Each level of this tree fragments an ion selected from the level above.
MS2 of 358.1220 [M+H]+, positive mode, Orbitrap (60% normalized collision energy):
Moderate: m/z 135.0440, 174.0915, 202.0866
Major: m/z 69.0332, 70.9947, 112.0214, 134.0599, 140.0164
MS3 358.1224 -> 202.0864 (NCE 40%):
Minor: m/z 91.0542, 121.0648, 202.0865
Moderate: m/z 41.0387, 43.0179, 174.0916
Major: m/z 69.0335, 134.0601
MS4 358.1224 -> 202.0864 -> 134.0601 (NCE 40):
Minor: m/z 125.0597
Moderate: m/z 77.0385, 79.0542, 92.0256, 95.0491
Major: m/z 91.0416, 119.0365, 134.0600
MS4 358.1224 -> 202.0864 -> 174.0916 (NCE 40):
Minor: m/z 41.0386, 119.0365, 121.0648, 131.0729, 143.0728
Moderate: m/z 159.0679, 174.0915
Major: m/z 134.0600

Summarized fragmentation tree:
C18H20N3O3S+ -(C6H8N2OS)-> C12H12NO2+ -(C4H4O)-> C8H8NO+
C18H20N3O3S+ -(C6H8N2OS)-> C12H12NO2+ -(CO)-> C11H12NO+
FORMULA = C18H19N3O3S
SMILES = COc1ccc(-c2nc(CCNC(=O)c3sc(C)nc3C)co2)cc1
